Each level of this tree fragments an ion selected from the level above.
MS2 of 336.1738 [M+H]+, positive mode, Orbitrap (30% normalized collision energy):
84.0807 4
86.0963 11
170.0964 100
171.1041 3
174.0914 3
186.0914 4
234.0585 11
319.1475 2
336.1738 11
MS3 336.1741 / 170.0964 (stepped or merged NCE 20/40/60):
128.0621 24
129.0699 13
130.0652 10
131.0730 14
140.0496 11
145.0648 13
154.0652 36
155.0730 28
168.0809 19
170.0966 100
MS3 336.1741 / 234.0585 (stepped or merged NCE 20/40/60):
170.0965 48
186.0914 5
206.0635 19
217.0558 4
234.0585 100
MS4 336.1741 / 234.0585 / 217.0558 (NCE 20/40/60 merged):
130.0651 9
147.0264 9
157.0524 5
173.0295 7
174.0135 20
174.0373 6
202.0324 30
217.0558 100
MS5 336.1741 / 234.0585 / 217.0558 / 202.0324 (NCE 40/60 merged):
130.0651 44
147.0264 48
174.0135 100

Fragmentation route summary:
C17H26N3O2S+, minus C5H14N2O2S gives C12H12N+
C17H26N3O2S+, minus C5H14N2 gives C12H12NO2S+, minus HO gives C12H11NOS+, minus CH3 gives C11H8NOS+
FORMULA: C17H25N3O2S
CLASS: Naphthalene sulfonic acids and derivatives
SMILES: CN(C)c1cccc2c(S(=O)(=O)NCCCCCN)cccc12
NAME: Dansylcadaverine
